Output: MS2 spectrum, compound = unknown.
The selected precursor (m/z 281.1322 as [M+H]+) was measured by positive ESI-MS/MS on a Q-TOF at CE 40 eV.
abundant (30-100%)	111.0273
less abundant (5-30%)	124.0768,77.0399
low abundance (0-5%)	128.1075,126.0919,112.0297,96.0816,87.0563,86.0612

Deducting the [M+H]+ adduct from the precursor gives 281.1322 - 1.0073 = 280.1249 Da.
Formula: C14H20N2O2S, +1.3 ppm, RDBE 6 (one of 24 candidates at 10 ppm).
With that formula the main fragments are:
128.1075 C7H14NO+, loss of C7H7NOS
124.0768 C7H10NO+, loss of C7H11NOS
111.0273 C6H7S+, loss of C8H14N2O2
87.0563 C3H7N2O+, loss of C11H14OS
86.0612 C4H8NO+, loss of C10H13NOS
77.0399 C6H5+, loss of C8H16N2O2S
Result: 3-cyclopropyl-N-[1-(thiophen-2-yl)ethyl]morpholine-4-carboxamide | C14H20N2O2S | C1OCCN(C(=O)NC(C)c2cccs2)C1C1CC1
